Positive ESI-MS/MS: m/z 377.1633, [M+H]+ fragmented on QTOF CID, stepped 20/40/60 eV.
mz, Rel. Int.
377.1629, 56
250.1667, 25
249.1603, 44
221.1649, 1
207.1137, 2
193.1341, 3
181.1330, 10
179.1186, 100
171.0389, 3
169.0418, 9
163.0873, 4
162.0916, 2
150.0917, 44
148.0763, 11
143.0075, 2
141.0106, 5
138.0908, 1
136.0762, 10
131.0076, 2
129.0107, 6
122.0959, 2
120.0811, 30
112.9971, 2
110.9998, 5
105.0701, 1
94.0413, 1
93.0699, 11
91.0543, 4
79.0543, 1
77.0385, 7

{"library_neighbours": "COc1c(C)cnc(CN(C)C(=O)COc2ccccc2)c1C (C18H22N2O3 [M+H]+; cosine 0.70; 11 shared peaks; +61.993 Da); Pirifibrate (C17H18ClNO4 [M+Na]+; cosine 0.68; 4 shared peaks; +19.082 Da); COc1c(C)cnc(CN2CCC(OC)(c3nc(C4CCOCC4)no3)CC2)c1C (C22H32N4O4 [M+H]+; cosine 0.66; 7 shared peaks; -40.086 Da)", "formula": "C20H25ClN2O3", "fragments": "249.1603 C14H21N2O2+, 179.1186 C10H15N2O+, 150.0917 C9H12NO+", "smiles": "Cc1cnc(CN(C)C(=O)C(C)(C)Oc2ccc(Cl)cc2)c(C)c1OC"}
